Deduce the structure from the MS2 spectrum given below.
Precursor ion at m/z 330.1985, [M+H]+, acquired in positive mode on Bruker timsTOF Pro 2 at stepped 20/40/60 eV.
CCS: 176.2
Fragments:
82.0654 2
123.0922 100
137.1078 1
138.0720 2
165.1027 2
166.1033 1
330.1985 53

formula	C19H24FN3O
smiles	Cc1ccc(F)c2c1N(C(=O)CCc1c(C)nn(C)c1C)CCC2
